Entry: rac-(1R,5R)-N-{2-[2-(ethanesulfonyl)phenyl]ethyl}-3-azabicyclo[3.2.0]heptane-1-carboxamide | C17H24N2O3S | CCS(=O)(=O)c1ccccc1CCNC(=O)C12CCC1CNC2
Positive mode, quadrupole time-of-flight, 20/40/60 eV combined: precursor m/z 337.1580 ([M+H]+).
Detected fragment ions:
<peaks>
337.1588 100%
96.0812 42%
197.0635 38%
151.0216 22%
214.0903 19%
169.0322 16%
94.0655 12%
79.0543 4%
123.0265 4%
81.0571 4%
77.0389 3%
80.0507 3%
199.0607 3%
</peaks>
CCS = 174.4
